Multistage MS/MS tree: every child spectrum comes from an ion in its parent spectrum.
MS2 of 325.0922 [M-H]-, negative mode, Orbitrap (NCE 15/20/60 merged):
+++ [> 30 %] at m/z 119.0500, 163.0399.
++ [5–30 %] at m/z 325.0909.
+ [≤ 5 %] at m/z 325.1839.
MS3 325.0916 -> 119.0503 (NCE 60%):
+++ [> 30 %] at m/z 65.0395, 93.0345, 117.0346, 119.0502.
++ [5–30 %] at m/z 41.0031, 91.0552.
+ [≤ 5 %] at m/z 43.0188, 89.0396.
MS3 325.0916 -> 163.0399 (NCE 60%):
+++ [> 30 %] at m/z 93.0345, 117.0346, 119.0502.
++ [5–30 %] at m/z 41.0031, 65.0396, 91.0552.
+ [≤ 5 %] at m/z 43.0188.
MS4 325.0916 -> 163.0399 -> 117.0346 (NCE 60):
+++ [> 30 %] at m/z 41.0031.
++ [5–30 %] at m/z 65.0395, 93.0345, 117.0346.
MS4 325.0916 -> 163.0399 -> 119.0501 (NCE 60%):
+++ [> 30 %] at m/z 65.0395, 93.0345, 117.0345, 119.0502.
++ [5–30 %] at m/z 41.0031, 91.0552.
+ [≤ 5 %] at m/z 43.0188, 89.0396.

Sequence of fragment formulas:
C15H17O8- -(C7H10O7)-> C8H7O-
C15H17O8- -(C6H10O5)-> C9H7O3- -(CH2O2)-> C8H5O-
C15H17O8- -(C6H10O5)-> C9H7O3- -(CO2)-> C8H7O-
1. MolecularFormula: C15H18O8
2. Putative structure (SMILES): O=C(C=Cc1ccccc1O)OC1OC(CO)C(O)C(O)C1O
